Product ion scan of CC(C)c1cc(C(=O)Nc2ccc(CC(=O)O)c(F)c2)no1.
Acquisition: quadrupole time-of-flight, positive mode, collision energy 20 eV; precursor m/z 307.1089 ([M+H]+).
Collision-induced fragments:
<peak_mz>124.056 138.056 152.051 156.066 196.042 261.104 289.098 307.109</peak_mz>
<abundance>100 96 11 29 5 59 18 43</abundance>
Ion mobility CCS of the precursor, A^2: 176.3
